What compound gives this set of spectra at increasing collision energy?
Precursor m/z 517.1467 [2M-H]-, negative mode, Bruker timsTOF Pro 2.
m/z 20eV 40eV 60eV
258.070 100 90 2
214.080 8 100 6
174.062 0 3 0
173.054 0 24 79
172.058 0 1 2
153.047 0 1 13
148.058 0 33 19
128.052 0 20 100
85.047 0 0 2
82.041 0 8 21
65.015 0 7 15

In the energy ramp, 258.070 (C10H10F2N3O3-) starts as the base peak and 128.052 (C6H7FNO-) ends as it.
{"fragments": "258.070 C10H10F2N3O3-, 214.080 C9H10F2N3O-, 148.058 C6H8F2NO-, 128.052 C6H7FNO-, 82.041 C3H4N3-, 65.015 C3HN2-", "formula": "C10H11F2N3O3", "smiles": "O=C(CC1CC(F)(F)C1)Nc1cc(C(=O)O)[nH]n1"}
